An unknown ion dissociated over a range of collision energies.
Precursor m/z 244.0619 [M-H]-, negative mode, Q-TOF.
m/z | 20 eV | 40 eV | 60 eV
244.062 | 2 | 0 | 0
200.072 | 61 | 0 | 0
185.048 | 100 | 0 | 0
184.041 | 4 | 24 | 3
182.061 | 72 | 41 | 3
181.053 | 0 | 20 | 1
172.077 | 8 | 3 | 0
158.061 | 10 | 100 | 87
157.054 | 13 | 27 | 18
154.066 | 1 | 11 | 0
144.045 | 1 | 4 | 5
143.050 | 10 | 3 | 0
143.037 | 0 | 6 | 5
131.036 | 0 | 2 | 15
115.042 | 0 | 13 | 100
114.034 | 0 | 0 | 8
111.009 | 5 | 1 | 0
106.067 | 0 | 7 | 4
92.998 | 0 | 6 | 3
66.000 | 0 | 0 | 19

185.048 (C11H7NO2-) dominates at low energy and 115.042 (C8H5N-) at high energy.
What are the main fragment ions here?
200.072 C12H10NO2-; 185.048 C11H7NO2-; 184.041 C11H6NO2-; 182.061 C12H8NO-; 181.053 C12H7NO-; 158.061 C10H8NO-; 157.054 C10H7NO-; 154.066 C11H8N-
Neutral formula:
C13H11NO4
What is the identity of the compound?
2-(N-methylfuran-2-amido)benzoic acid
Structure, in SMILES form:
CN(C(=O)c1ccco1)c1ccccc1C(=O)O
